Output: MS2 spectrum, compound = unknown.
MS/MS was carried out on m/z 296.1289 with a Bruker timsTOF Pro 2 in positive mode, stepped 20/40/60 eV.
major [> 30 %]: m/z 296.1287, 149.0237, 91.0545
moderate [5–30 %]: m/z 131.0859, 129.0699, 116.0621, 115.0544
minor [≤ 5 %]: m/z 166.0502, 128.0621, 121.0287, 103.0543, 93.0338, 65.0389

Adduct [M+H]+ -> M = 296.1289 - 1.0073 = 295.1216 Da
Q: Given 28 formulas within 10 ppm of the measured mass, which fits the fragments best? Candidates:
C13H20F3NOS -0.5 ppm, 74%
C15H18FNO4 -1.2 ppm, 100%
C18H17NO3 +2.6 ppm, 100%
C16H19F2NS +3.4 ppm, 97%
C15H21NO3S -8.8 ppm, 100%
Candidate C18H17NO3 preferred (+2.6 ppm, RDBE 11); candidates such as C15H18FNO4 achieve the same coverage only with more heteroatom kinds.
Fragment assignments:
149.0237 C8H5O3+, loss of C10H13N
131.0859 C10H11+, loss of C8H7NO3
129.0699 C10H9+, loss of C8H9NO3
116.0621 C9H8+, loss of C9H10NO3
91.0545 C7H7+, loss of C11H11NO3; benzyl/tropylium
Best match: O=C(NCC1Cc2ccccc2C1)c1cccc2c1OCO2 [C18H17NO3]
